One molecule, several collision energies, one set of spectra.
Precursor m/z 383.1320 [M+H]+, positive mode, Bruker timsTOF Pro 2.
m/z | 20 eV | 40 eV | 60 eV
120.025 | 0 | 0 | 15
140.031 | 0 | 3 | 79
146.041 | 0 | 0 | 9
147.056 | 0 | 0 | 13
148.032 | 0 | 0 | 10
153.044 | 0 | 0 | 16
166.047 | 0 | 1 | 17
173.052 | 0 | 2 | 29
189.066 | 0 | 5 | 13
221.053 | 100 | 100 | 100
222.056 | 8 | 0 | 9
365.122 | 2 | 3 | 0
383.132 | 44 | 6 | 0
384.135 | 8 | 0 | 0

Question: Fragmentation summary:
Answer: 221.053 C11H7F2N2O+, 189.066 C10H9N2O2+, 153.044 C10H5N2+, 147.056 C8H7N2O+
Question: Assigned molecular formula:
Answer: C20H16F2N4O2
Question: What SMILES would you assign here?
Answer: Cc1cn(-c2c(F)cccc2F)nc1C(=O)Nc1ccc2c(c1)CCC(=O)N2
